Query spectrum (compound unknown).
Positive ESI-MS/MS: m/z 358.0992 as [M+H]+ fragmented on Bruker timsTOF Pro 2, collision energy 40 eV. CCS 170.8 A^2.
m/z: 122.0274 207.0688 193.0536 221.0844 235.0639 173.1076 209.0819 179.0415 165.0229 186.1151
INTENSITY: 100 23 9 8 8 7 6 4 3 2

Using [M+H]+, the arithmetic 358.0992 - 1.0073 gives 357.0919 Da for M.
Entry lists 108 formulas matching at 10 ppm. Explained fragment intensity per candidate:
C16H15F4N3S -1.0 ppm, 100%
C15H20ClN3O3S +1.5 ppm, 100%
C18H13F2N3O3 -1.6 ppm, 100%
Tie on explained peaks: C15H20ClN3O3S vs C16H15F4N3S. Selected C15H20ClN3O3S at +1.5 ppm, RDBE 7.
Assigned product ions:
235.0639 C12H12ClN2O+, loss of C3H9NO2S
221.0844 C12H14ClN2+, loss of C3H7NO3S
209.0819 C11H14ClN2+, loss of C4H7NO3S
207.0688 C11H12ClN2+, loss of C4H9NO3S
193.0536 C10H10ClN2+, loss of C5H11NO3S
173.1076 C11H13N2+, loss of C4H8ClNO3S
122.0274 C3H8NO2S+, loss of C12H13ClN2O
Which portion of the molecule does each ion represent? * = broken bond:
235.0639 *C(=O)N1CCN(C2CC2)c2cc(Cl)ccc21
209.0819 *N1CCN(C2CC2)c2cc(Cl)ccc21
207.0688 *N1CCN(C2CC2)c2cc(Cl)ccc21
173.1076 *c1ccc2c(c1)N(C1CC1)CCN2*
Answer: N-[2-(6-chloro-4-cyclopropyl-1,2,3,4-tetrahydroquinoxalin-1-yl)-2-oxoethyl]-N-methylmethanesulfonamide; C15H20ClN3O3S; CN(CC(=O)N1CCN(C2CC2)c2cc(Cl)ccc21)S(C)(=O)=O
